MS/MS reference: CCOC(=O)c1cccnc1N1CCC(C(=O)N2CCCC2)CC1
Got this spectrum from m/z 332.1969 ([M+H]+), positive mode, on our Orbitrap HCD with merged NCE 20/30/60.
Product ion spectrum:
55.0542, 0.09 / 72.0807, 0.08 / 98.0600, 0.18 / 133.0397, 0.22 / 151.0502, 0.08 / 166.1228, 0.16 / 169.0762, 0.21 / 187.0867, 0.31 / 215.0818, 0.10 / 261.1236, 0.33 / 286.1554, 0.44 / 332.1973, 1.00
